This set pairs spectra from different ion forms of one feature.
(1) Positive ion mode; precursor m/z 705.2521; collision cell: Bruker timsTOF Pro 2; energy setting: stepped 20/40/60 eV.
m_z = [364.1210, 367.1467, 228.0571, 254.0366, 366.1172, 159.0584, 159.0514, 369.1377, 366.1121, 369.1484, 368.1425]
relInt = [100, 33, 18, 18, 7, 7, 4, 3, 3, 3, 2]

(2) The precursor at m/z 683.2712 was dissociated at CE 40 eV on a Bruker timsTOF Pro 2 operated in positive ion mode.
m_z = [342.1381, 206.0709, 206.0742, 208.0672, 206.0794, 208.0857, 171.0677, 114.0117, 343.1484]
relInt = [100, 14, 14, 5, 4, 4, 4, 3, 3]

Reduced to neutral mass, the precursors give 341.1314 from 705.2521 as [2M+Na]+, 341.1320 from 683.2712 as [2M+H]+.
- Elemental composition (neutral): C17H19N5OS
- Top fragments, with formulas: from the [2M+H]+ precursor, 342.1381 C17H20N5OS+; 206.0742 C10H12N3S+; 114.0117 C3H4N3S+
- Compound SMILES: Cc1ccc(Cc2nnc(NC(=O)NC3CCCC3C#N)s2)cc1
